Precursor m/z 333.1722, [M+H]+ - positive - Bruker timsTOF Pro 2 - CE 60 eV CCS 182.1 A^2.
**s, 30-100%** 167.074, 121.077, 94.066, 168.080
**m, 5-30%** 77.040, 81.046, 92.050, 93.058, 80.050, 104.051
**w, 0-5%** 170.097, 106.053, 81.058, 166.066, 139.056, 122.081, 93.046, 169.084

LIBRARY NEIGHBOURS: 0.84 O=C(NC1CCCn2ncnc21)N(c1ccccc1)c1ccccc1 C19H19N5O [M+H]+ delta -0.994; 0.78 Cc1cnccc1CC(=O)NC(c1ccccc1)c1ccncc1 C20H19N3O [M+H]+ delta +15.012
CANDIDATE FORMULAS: C11H27Cl2FN6 (-2.7 ppm), C20H20N4O (+3.6 ppm), C12H21F5N4O (+4.1 ppm), C10H26F2N6S2 (+6.3 ppm); 40 CHNOPSFCl formulas within 10 ppm
FORMULA: C20H20N4O
FRAGMENTS: 167.074 C12H9N+; 121.077 C7H9N2+; 94.066 C6H8N+; 81.046 C4H5N2+; 77.040 C6H5+
GROUPS: amide; aniline nitrogen; benzene ring; pyrazole
SMILES: O=C(NC1CCc2[nH]ncc2C1)c1cccc(Nc2ccccc2)c1
